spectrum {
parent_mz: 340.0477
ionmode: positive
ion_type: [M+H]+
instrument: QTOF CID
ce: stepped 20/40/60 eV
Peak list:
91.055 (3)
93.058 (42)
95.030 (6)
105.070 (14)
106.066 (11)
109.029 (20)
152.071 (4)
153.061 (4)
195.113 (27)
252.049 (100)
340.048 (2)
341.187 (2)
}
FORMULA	C15H14FNO3S2
RDBE	9
SMILES	O=S(=O)(c1ccc(F)cc1)c1ccc(NC(=O)CSC)cc1
